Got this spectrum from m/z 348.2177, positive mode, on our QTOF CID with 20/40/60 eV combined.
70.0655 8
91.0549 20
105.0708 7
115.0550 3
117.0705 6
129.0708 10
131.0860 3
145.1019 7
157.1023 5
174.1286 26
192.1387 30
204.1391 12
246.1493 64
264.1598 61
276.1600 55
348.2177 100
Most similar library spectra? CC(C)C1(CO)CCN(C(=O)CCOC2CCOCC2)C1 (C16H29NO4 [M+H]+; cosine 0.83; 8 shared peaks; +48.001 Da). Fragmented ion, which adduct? [M+H]+. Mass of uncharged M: 347.2097. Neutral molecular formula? C20H29NO4. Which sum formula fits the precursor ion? C20H30NO4+. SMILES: O=C(CCOC1CCOCC1)N1CCC(c2ccccc2)C(CO)C1.
